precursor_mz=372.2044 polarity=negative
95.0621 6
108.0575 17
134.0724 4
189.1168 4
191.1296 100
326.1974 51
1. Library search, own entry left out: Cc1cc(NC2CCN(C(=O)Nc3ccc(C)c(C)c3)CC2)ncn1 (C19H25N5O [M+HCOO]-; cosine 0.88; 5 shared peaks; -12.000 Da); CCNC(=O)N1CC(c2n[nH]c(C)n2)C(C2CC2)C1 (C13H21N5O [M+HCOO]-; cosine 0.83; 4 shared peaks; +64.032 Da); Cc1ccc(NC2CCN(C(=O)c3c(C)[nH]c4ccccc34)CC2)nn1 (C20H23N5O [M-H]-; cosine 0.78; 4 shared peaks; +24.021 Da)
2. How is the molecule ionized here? [M+HCOO]-
3. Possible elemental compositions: C18H25N5O (+0.9 ppm), C14H30FNO6 (+1.5 ppm), C13H31FN3O3P (-7.7 ppm), C14H31ClFN3O2 (-8.2 ppm), C15H29N5OS (-9.4 ppm); 19 CHNOPSFCl formulas within 10 ppm
4. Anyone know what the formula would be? C18H25N5O
5. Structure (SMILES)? c1(NC2CCN(C(=O)C3(C#N)CCCCC3)CC2)ccc(C)nn1
6. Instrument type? Bruker timsTOF Pro 2
7. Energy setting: 40 eV
8. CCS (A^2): 269.2
